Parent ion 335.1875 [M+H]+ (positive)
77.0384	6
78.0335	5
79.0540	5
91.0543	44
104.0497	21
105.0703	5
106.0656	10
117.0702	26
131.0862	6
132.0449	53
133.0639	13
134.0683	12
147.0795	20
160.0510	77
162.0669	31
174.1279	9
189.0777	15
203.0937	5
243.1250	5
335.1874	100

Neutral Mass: 334.1794
Candidate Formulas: C20H22N4O (+2.6 ppm), C12H23F5N4O (+3.1 ppm), C16H27FO6 (+3.2 ppm), C12H26N6O3S (+4.5 ppm), C17H28F2O2S (+7.2 ppm); 31 CHNOPSFCl formulas within 10 ppm
Formula: C20H22N4O
Precursor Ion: C20H23N4O+
Diagnostic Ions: 91.0543 = benzyl/tropylium, 77.0384 = phenyl
Smiles: c1ccccc1CC1CCCN(C(=O)c2ccc3nnn(C)c3c2)C1
Instrument: Bruker timsTOF Pro 2
Collision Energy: 40 eV
Ccs: 178.6
